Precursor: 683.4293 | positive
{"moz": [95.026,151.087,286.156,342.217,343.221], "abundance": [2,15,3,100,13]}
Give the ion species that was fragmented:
[2M+H]+
State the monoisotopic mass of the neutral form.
341.2103
Formula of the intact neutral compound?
C20H27N3O2
Structure, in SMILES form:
CC(C)(C)n1cc(C(=O)N2CCC(COc3ccccc3)CC2)cn1
MS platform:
Bruker timsTOF Pro 2
CE:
40 eV
CCS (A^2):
276.3
